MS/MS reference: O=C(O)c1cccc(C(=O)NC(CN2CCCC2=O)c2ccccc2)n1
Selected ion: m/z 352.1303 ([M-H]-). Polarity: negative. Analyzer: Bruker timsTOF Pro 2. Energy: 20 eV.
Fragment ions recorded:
352.130(6),308.141(100),223.088(35),210.080(3),120.046(4),84.046(8)
Collision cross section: 188.2
